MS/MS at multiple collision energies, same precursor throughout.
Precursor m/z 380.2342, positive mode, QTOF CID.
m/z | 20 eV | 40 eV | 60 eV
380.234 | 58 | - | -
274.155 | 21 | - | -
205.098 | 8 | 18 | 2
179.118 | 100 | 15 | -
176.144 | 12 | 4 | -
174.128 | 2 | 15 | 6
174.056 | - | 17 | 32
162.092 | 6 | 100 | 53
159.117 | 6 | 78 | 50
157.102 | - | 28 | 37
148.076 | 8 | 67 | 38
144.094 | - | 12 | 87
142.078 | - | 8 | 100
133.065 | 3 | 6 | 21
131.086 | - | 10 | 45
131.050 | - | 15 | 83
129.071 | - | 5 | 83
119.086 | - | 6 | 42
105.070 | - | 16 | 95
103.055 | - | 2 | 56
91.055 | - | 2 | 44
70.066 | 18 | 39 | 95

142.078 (C11H10+) becomes the base peak at high energy, while 179.118 (C10H15N2O+) holds that role at low energy.
{"adduct": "[M+H]+", "fragments": "274.155 C15H20N3O2+, 205.098 C11H13N2O2+, 179.118 C10H15N2O+, 176.144 C12H18N+, 174.128 C12H16N+, 174.056 C10H8NO2+, 162.092 C10H12NO+, 159.117 C12H15+", "formula": "C23H29N3O2", "smiles": "CNC(=O)c1cccc(CCNC(=O)N2CCCC2c2c(C)cccc2C)c1"}
